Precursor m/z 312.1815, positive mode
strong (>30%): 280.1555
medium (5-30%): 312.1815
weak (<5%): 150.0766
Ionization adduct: [M+H]+
Proposed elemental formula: C17H21N5O
Structure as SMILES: CCC(CNc1cc(C)nc2ncnn12)(OC)c1ccccc1
MS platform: Orbitrap ID-X
Collision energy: NCE 20
